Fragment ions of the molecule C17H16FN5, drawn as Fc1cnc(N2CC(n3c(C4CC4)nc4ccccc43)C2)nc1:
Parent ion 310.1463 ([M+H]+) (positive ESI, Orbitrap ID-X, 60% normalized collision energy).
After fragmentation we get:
97.019:31[C4H2FN2+] 105.069:48 115.030:999 124.030:819[C5H3FN3+] 126.046:41[C5H5FN3+] 132.080:55 141.069:31 142.041:116 152.062:251[C7H7FN3+] 169.076:46[C11H9N2+] 185.107:46[C12H13N2+]
